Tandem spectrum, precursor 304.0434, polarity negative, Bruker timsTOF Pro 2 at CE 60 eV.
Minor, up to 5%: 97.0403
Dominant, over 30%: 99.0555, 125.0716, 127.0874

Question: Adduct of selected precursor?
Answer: [M-H]-
Question: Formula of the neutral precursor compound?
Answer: C10H15N3O4S2
Question: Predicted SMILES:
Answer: CNC(=O)C1CCCN1S(=O)(=O)c1sc(=O)[nH]c1C
